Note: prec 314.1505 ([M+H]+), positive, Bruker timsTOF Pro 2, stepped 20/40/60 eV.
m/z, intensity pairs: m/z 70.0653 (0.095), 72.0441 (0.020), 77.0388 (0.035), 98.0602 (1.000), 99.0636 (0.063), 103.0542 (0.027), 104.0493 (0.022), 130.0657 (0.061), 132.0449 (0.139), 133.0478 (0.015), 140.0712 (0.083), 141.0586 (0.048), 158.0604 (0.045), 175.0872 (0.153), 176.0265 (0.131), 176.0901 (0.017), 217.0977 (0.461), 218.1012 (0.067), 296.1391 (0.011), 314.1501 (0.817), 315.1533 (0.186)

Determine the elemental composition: C17H19N3O3. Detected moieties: amide, lactam, nitrile, benzene ring. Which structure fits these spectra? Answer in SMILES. O(c1ccc(C#N)cc1)C1CN(C(=O)CC2CCCC(=O)N2)C1.
